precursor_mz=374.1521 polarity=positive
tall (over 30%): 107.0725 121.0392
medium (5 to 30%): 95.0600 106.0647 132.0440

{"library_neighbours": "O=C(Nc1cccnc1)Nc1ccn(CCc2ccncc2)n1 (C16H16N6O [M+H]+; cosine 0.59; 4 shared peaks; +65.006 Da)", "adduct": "[M+H]+", "formula": "C19H23N3O3S", "groups": "sulfone, urea, benzene ring, pyridine", "smiles": "O=C(Nc1cccnc1)Nc1cccc(CS(=O)(=O)C2CCCCC2)c1", "instrument": "Orbitrap ID-X", "collision_energy": "NCE 60"}
